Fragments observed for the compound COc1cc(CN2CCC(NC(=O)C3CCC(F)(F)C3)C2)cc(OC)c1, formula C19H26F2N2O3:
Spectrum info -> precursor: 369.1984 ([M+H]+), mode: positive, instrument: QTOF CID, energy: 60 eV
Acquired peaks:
High: 151.0760 91.0544 77.0387 121.0652. Mid: 108.0573 136.0525 106.0416. Low: 79.0534 123.0807 93.0701 65.0389.
CCS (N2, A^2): 188.7
